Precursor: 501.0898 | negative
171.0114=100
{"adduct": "[M+HCOO]-", "neutral_mass": "456.0911", "formula": "C23H21ClN2O4S", "smiles": "COc1ccc(S(=O)(=O)N2CCCc3cc(NC(=O)c4ccccc4Cl)ccc32)cc1", "instrument": "Orbitrap ID-X", "collision_energy": "20% (normalized)"}
